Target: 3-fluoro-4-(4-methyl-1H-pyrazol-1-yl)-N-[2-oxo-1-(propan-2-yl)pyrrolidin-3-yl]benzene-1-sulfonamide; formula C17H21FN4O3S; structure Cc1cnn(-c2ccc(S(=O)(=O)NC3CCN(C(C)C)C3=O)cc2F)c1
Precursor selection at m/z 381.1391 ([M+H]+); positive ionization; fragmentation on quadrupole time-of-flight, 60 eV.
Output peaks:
strong (>30%): 223.033 [C10H8FN2OS+] 191.062 175.067 [C10H8FN2+] 163.067 [C9H8FN2+] 148.056 135.036 128.051 108.025
Collision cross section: 192.7
